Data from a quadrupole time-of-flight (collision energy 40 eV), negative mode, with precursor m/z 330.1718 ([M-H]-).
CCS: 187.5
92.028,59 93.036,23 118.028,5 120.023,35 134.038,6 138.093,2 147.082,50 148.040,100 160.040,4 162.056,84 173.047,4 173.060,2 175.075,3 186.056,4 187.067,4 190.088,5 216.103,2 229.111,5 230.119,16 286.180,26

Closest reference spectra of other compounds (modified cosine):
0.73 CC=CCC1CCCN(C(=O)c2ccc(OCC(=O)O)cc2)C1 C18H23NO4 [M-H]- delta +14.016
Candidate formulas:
C10H27FN5O4P (+1.8 ppm), C19H25NO4 (+2.2 ppm), C14H26ClN5O2 (+4.8 ppm); 26 CHNOPSFCl formulas within 10 ppm
What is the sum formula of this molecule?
C19H25NO4
Fragment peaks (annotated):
286.180 C18H24NO2-; 230.119 C14H16NO2-; 162.056 C9H8NO2-; 148.040 C8H6NO2-; 147.082 C10H11O-; 120.023 C7H4O2-; 93.036 C6H5O-; 92.028 C6H4O-
Write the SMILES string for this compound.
O=C(O)CC1CCCN(C(=O)c2ccc(OCC3CC3)cc2)CC1
